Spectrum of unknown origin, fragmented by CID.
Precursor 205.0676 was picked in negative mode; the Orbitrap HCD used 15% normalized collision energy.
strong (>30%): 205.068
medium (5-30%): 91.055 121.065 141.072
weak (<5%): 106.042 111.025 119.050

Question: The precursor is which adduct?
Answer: [M-H]-
Question: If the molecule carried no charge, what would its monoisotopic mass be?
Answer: 206.0755
Question: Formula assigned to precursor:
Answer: C9H11F2O3-
Question: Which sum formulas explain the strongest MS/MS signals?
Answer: 141.072 C8H10FO-; 121.065 C8H9O-; 91.055 C7H7-
Question: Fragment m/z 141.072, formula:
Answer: C8H10FO-
Question: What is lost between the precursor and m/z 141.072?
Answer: CHFO2
Question: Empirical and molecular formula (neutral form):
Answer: C9H12F2O3
Question: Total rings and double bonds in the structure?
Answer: 3
Question: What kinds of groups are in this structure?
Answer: carboxylic acid
Question: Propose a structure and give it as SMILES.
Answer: O=C(O)C1(C2CCOCC2)CC1(F)F
